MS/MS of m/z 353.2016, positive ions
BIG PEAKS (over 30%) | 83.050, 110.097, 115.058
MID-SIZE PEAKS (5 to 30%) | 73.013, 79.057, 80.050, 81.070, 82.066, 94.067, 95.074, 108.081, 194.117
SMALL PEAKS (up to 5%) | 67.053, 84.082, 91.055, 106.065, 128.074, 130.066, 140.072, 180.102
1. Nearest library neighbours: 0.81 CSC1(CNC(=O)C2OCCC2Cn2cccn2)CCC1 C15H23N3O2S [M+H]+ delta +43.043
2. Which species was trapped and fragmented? [M+H]+
3. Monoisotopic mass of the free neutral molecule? 352.1933
4. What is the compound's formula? C17H28N4O2S
5. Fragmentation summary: 115.058 C6H11S+; 110.097 C7H12N+; 83.050 C5H7O+; 81.070 C6H9+; 80.050 C5H6N+
6. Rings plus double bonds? 6
7. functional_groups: amide; tertiary amine; thioether; piperidine; pyrazole
8. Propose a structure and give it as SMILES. CSC1(CNC(=O)C2OCCC2Cn2cccn2)CCN(C)CC1
9. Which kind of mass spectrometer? Bruker timsTOF Pro 2
10. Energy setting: 60 eV
11. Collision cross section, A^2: 251.0
